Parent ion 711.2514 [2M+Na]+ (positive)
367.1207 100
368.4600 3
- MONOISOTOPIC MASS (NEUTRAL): 344.1307
- Chemical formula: C17H20N4O2S
- Instrument: Bruker timsTOF Pro 2
- Collision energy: 20 eV
- Collision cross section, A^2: 255.7
